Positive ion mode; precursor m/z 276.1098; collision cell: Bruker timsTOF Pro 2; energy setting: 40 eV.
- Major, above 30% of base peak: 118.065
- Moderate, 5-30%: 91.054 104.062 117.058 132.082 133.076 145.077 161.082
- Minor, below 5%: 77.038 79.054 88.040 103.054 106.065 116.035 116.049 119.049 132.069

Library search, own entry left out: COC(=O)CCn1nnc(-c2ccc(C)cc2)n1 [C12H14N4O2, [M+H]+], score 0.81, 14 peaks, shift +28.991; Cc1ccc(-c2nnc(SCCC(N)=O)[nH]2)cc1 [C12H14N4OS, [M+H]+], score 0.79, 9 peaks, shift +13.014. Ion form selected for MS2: [M+H]+. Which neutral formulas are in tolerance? C12H13N5O3 (+2.5 ppm), C12H21NO2S2 (+4.2 ppm), C7H14ClN9O (+5.6 ppm), C7H13F4N5O2 (+7.2 ppm), C7H19FN3O5P (-7.7 ppm); 24 CHNOPSFCl formulas within 10 ppm. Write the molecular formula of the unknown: C12H13N5O3. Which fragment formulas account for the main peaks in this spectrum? 161.082 C8H9N4+; 91.054 C7H7+; 88.040 C3H6NO2+; 79.054 C6H7+. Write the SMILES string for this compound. Cc1ccc(-c2nnn(CC(=O)NCC(=O)O)n2)cc1.
